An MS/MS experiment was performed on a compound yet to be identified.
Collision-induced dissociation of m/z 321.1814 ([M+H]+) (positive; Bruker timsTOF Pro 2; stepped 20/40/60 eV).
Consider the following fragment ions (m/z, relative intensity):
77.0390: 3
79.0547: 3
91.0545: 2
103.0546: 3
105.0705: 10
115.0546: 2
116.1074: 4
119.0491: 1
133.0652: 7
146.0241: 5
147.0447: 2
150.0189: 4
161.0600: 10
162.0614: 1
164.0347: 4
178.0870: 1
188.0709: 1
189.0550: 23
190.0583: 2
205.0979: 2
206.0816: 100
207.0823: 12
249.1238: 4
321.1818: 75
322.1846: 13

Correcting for [M+H]+, the parent compound comes out at 321.1814 - 1.0073 = 320.1741 Da.
Within 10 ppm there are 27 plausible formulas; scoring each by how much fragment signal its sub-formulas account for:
C17H24N2O4 +1.6 ppm, 87%
C15H26F2N2OS +2.3 ppm, 73%
C10H21FN8O3 +6.4 ppm, 70%
Assigning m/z 161.0600 as C10H9O2+ works for C17H24N2O4; the same peak has no subformula in C15H26F2N2OS.
best_formula=C17H24N2O4 ppm_error=+1.6 rdbe=7
Working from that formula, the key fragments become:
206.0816 C11H12NO3+, loss of C6H13NO
189.0550 C11H9O3+, loss of C6H16N2O
161.0600 C10H9O2+, loss of C7H16N2O2
146.0241 C8H4NO2+, loss of C9H21NO2
133.0652 C9H9O+, loss of C8H16N2O3
116.1074 C6H14NO+, loss of C11H11NO3
105.0705 C8H9+, loss of C9H16N2O4
Structure: CC1CCOCCN1C(=O)c1coc2c1C(=O)NCC(C)(C)C2 (C17H24N2O4).
